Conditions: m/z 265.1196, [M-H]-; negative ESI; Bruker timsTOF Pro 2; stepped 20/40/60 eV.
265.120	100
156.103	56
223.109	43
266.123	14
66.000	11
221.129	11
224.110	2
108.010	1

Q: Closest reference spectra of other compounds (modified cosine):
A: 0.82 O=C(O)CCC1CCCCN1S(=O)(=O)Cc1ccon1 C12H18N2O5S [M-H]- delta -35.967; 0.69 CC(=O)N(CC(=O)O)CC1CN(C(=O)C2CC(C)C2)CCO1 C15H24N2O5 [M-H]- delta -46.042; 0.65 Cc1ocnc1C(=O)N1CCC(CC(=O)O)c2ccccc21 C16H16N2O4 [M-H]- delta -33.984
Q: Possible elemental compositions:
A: C13H18N2O4 (+0.8 ppm), C13H24ClFS (-0.9 ppm), C11H23FN2S2 (-6.7 ppm), C13H21ClF2O (+7.4 ppm); 16 CHNOPSFCl formulas within 10 ppm
Q: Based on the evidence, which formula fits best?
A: C13H18N2O4
Q: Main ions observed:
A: 223.109 C11H15N2O3-; 221.129 C12H17N2O2-; 156.103 C8H14NO2-; 66.000 C3NO-
Q: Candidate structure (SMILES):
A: Cc1ocnc1C(=O)N1CCCC(CCC(=O)O)C1
Q: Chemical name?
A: 3-[1-(5-methyl-1,3-oxazole-4-carbonyl)piperidin-3-yl]propanoic acid
